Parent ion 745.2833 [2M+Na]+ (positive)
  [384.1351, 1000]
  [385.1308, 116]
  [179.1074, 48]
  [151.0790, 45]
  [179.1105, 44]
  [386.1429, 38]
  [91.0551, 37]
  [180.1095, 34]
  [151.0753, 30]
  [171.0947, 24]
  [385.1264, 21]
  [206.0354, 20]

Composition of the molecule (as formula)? C18H23N3O3S. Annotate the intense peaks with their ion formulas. 384.1351 C18H23N3NaO3S+, 91.0551 C7H7+. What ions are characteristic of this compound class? 91.0551 = benzyl/tropylium. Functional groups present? amide; methoxy; thioether; benzene ring; pyrimidine. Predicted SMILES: CCOc1ccc(C(C)NC(=O)C(C)Sc2ncccn2)cc1OC. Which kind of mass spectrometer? Bruker timsTOF Pro 2. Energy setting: 60 eV. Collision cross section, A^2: 261.3.
